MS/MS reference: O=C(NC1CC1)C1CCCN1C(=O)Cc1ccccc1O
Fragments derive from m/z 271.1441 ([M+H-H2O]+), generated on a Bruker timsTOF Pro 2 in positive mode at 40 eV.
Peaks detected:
| 131.0496 | 11 |
| 132.0440 | 6 |
| 144.0447 | 10 |
| 146.0603 | 3 |
| 158.0611 | 9 |
| 186.0914 | 100 |
Collision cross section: 162.4
